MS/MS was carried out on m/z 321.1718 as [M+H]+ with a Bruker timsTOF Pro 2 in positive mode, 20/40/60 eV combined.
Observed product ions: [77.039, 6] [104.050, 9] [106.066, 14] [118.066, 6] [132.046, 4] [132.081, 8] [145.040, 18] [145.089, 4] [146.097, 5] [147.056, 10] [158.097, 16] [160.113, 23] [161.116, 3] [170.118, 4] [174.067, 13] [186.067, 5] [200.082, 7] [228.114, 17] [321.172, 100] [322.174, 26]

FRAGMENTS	228.114 C13H14N3O+, 160.113 C11H14N+, 145.040 C8H5N2O+
DIAGNOSTIC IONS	77.039 = phenyl
FORMULA	C19H20N4O
GROUPS	aniline nitrogen; benzene ring; pyrrolidine; pyrimidine
SMILES	c1ccc2c(=O)[nH]c(NCC3CCN(c4ccccc4)C3)nc2c1
